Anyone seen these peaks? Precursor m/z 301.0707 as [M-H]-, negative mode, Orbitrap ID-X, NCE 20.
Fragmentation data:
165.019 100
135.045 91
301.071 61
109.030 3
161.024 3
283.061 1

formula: C16H14O6
groups: ketone; phenol; methoxy; benzene ring
smiles: COc1cc(O)c2c(c1)OC(c1cc(O)cc(O)c1)CC2=O
name: Blumeatin
reported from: Vitex agnus-castus, Dodonaea viscosa
